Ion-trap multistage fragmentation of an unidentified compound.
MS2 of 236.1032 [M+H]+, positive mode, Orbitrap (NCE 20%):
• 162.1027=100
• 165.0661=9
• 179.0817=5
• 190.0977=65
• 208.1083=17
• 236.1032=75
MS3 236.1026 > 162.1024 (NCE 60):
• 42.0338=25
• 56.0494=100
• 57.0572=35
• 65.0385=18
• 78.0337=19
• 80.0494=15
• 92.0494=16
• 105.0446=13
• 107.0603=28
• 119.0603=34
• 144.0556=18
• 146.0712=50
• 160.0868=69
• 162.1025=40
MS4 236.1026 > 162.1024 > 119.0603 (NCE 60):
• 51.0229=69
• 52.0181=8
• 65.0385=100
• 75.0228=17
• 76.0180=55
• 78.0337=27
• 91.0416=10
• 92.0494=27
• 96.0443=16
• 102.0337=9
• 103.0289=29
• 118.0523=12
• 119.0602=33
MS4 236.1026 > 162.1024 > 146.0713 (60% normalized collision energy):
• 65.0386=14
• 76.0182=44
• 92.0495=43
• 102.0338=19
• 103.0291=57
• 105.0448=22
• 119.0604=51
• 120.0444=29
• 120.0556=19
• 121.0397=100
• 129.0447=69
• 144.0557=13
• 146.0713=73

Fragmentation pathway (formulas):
C11H14N3O3+ -(C2H2O3)-> C9H12N3+ -(C2H5N)-> C7H7N2+
C11H14N3O3+ -(C2H2O3)-> C9H12N3+ -(CH4)-> C8H8N3+
1. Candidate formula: C11H13N3O3
2. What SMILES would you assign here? CN1CCN(c2cccc(C(=O)O)n2)CC1=O
